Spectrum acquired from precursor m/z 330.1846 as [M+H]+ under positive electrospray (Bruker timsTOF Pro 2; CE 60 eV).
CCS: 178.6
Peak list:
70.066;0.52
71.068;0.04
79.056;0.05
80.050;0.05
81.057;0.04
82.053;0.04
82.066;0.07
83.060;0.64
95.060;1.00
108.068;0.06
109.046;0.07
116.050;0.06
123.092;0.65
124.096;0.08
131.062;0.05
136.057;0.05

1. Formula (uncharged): C16H20FN7
2. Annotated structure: n1nnn(-c2cc(C)ccc2F)c1CNC(C)Cn1cc(C)cn1
